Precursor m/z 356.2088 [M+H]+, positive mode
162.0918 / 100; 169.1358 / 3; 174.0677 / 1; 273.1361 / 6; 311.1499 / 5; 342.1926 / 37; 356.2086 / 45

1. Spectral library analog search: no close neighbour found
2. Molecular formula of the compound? C19H25N5O2
3. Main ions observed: 342.1926 C18H24N5O2+; 311.1499 C17H19N4O2+; 162.0918 C10H12NO+
4. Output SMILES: CN(C)Cc1ccccc1C(=O)NC1CCCN(c2ccn(C)n2)C1=O
5. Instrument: Bruker timsTOF Pro 2
6. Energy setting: 20 eV
7. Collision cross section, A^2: 183.1
